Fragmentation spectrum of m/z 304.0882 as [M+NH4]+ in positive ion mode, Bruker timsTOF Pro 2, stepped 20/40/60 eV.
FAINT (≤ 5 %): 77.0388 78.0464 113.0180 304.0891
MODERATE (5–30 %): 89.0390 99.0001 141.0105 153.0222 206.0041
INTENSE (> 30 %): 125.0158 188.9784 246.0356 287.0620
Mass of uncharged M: 286.0543
What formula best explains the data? C12H15ClN2O2S
What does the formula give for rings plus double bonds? 6
Annotation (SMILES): CCC(CC#N)NS(=O)(=O)c1ccc(C)cc1Cl
